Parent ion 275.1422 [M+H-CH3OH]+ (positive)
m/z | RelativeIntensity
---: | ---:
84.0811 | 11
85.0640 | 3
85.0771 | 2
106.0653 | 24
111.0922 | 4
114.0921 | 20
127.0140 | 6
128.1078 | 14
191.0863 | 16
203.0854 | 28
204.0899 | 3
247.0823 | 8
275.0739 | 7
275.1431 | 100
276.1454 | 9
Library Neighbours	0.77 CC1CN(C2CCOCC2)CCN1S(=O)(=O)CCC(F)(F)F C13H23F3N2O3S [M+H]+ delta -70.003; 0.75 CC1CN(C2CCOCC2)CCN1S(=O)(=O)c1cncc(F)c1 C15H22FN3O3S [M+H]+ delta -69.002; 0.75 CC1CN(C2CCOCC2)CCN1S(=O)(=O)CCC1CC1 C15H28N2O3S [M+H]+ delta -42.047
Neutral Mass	306.1613
Candidate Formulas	C16H23ClN4 (0.0 ppm), C13H26N2O4S (-0.6 ppm), C11H20F2N6O2 (-1.4 ppm), C19H21F3 (+5.2 ppm), C11H23FN6OS (-8.7 ppm); 24 CHNOPSFCl formulas within 10 ppm
Formula	C13H26N2O4S
Fragments	203.0854 C8H15N2O2S+, 114.0921 C6H12NO+, 106.0653 C7H8N+
Groups	methoxy; tertiary amine; sulfonamide; piperazine
Smiles	C1COCCC1N1CCN(S(=O)(=O)CCOC)C(C)C1
Name	(2R)-1-(2-methoxyethanesulfonyl)-2-methyl-4-(oxan-4-yl)piperazine
Instrument	Bruker timsTOF Pro 2
Collision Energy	stepped 20/40/60 eV
Ccs	160.6
